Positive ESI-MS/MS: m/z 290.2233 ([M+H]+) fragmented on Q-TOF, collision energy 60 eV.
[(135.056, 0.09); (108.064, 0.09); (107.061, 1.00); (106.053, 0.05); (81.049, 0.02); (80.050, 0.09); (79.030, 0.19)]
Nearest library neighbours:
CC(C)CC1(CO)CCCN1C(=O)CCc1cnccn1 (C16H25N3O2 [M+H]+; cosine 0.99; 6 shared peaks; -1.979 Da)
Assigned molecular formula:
C17H27N3O
Fragment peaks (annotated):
135.056 C7H7N2O+, 107.061 C6H7N2+, 79.030 C4H3N2+
Name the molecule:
1-(2,2-dipropylpyrrolidin-1-yl)-3-(pyrazin-2-yl)propan-1-one
Canonical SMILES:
CCCC1(CCC)CCCN1C(=O)CCc1cnccn1
